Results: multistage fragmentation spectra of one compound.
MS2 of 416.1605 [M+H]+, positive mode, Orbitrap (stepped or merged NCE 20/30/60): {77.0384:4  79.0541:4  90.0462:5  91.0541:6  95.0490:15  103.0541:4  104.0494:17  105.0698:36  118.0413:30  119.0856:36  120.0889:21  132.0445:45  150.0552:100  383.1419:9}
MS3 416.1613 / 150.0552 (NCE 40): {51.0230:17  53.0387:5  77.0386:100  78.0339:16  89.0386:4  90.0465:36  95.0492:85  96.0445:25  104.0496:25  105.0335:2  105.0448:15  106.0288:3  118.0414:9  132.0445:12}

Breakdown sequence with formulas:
C24H22N3O4+, minus C16H14N2O2 gives C8H8NO2+
- What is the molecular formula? C24H21N3O4
- Structure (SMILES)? O=C(NO)c1ccc(Cn2c(=O)n(CCc3ccccc3)c(=O)c3ccccc32)cc1
